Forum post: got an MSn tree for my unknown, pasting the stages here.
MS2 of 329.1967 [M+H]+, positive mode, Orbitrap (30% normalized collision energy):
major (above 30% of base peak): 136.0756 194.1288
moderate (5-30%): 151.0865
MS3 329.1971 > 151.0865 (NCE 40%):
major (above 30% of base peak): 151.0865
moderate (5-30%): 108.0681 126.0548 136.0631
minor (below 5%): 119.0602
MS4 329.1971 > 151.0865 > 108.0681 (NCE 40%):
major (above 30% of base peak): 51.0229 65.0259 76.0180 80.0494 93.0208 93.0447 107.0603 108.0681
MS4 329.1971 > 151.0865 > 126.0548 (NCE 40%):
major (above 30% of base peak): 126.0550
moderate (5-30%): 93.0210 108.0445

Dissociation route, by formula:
C18H25N4O2+ -(C10H14N2O)-> C8H11N2O+ -(C2H3O)-> C6H8N2+
Formula: C18H24N4O2
Smiles: COc1ccnc(N2CCN(C(=O)c3cc[nH]c3C(C)C)CC2)c1
